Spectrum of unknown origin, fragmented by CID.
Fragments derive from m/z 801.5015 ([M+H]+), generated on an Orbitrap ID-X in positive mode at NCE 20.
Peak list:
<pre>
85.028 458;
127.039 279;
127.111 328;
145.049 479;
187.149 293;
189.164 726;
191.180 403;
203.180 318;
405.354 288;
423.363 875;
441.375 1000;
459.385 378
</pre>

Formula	C42H72O14
Smiles	CC(CCC(OC1OC(CO)C(O)C(O)C1O)C(C)(C)O)C1CCC2(C)C3CC=C4C(CCC(OC5OC(CO)C(O)C(O)C5O)C4(C)C)C3(C)C(O)CC12C
Name	Mogroside IIe
Reported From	Siraitia grosvenorii
